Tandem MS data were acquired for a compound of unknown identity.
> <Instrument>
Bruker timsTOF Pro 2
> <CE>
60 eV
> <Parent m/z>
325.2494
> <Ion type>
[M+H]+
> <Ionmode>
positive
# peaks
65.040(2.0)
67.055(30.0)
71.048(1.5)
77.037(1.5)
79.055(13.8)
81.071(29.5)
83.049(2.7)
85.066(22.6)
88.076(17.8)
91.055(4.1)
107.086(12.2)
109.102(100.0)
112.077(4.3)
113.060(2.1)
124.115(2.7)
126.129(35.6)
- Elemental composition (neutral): C18H32N2O3
- Candidate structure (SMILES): CCCC(=O)NCC1CCC(CNC(=O)C2CCOCC2)CC1
- State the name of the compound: N-{[(1r,4r)-4-(butanamidomethyl)cyclohexyl]methyl}oxane-4-carboxamide
